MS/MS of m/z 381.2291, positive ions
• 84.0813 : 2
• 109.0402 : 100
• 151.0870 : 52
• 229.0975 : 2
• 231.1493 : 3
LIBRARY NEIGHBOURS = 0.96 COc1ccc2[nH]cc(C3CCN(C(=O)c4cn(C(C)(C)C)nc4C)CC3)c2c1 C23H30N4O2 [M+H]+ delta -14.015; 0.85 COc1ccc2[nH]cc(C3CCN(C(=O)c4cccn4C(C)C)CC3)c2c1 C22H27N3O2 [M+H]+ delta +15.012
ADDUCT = [M+H]+
FORMULA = C22H28N4O2
RDBE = 11
SMILES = COc1ccc2[nH]cc(C3CCN(C(=O)c4cnn(C(C)C)c4C)CC3)c2c1
INSTRUMENT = Bruker timsTOF Pro 2
COLLISION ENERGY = 40 eV
CCS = 202.8
